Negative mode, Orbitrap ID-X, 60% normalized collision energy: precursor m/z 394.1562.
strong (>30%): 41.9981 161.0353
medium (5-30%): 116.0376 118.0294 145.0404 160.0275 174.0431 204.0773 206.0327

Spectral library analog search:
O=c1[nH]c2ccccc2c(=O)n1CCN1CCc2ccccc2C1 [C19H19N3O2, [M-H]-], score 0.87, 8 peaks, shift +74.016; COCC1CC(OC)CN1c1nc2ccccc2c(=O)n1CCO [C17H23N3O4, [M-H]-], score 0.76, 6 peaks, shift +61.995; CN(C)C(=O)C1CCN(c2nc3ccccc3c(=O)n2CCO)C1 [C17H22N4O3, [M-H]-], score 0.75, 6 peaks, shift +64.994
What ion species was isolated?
[M-H]-
Candidate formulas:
C22H22FN3O3 (-2.6 ppm), C14H24ClF2N7O2 (-3.4 ppm), C13H29F3N3O3PS (+3.9 ppm), C15H22FN9OS (-4.4 ppm); 51 CHNOPSFCl formulas within 5 ppm
Proposed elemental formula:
C22H22FN3O3
Functional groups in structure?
ketone, tertiary amine, benzene ring, piperidine, pyrimidine, aryl fluoride
State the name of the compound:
Ketanserin
Give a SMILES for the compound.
O=c1[nH]c2ccccc2c(=O)n1CCN1CCC(C(=O)c2ccc(F)cc2)CC1
